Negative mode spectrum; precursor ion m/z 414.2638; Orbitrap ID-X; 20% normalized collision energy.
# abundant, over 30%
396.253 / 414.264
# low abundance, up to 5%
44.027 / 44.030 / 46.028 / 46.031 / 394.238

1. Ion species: [M-H]-
2. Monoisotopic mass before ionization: 415.2723
3. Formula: C25H37NO4
4. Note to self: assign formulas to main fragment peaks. 396.253 C25H34NO3-
5. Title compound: salmeterol
6. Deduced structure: OCc1cc(C(O)CNCCCCCCOCCCCc2ccccc2)ccc1O
